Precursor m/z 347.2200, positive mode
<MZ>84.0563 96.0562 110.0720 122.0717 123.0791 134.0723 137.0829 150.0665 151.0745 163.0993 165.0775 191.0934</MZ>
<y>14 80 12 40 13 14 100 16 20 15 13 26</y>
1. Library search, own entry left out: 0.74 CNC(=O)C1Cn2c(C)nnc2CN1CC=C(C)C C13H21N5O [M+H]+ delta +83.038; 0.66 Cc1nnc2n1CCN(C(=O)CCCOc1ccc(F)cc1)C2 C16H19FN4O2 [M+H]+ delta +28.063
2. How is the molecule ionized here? [M+H]+
3. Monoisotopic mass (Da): 346.2117
4. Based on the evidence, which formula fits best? C17H26N6O2
5. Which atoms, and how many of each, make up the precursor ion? C17H27N6O2+
6. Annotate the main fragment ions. 137.0829 C6H9N4+, 122.0717 C6H8N3+, 96.0562 C4H6N3+
7. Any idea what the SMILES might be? Cc1nnc2n1CC(C(N)=O)N(C(=O)C1CN(C3CCCCC3)C1)C2
8. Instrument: Bruker timsTOF Pro 2
9. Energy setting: 60 eV
10. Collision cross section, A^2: 183.0
